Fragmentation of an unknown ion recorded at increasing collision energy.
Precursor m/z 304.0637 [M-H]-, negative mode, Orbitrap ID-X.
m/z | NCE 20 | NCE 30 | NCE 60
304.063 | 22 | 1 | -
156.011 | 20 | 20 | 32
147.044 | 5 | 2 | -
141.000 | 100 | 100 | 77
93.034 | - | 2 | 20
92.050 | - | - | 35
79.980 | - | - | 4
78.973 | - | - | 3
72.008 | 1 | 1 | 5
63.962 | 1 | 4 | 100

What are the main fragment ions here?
141.000 C6H5O2S-
State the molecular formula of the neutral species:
C15H15NO4S
Annotation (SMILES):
O=C(O)C(Cc1ccccc1)NS(=O)(=O)c1ccccc1
